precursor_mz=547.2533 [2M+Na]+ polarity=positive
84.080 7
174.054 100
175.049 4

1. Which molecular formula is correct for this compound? C14H18N2O3
2. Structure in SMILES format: CCc1ccnc(C(=O)N(C2CC2)C(C)C(=O)O)c1
3. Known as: 2-[N-cyclopropyl-1-(4-ethylpyridin-2-yl)formamido]propanoic acid
4. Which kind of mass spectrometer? Bruker timsTOF Pro 2
5. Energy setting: 60 eV
6. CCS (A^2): 229.1
